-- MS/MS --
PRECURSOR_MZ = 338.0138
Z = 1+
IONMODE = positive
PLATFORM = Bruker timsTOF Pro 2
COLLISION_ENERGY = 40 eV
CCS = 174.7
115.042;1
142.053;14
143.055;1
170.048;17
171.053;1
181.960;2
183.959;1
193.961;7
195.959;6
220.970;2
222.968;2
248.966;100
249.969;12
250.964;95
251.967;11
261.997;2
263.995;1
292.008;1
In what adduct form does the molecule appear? [M+H]+. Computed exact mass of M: 337.0062. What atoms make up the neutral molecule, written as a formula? C13H12BrN3O3. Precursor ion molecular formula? C13H13BrN3O3+. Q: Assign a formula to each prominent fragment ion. 248.966 C10H6BrN2O+; 170.048 C10H6N2O+; 142.053 C9H6N2+. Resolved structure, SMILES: COC(=O)CNC(=O)c1cn(-c2ccc(Br)cc2)cn1. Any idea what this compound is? methyl 2-{[1-(4-bromophenyl)-1H-imidazol-4-yl]formamido}acetate.
